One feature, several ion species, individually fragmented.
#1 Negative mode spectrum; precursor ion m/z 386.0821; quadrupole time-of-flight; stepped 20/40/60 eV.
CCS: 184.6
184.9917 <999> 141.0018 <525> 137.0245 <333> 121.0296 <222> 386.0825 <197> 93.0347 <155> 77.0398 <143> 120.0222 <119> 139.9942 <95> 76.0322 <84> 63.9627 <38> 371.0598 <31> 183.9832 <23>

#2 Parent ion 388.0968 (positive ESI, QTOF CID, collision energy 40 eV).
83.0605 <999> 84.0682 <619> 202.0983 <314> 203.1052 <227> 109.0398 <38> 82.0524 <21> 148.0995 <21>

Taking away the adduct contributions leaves 387.0894 from 386.0821 as [M-H]-, 387.0895 from 388.0968 as [M+H]+.
Formula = C18H17N3O5S
Fragments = from the [M-H]- precursor, 184.9917 C7H5O4S-; 141.0018 C6H5O2S-; 121.0296 C7H5O2-; 93.0347 C6H5O-; 77.0398 C6H5-
Smiles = Cc1c(NS(=O)(=O)c2ccc(C(=O)O)cc2)c(=O)n(-c2ccccc2)n1C
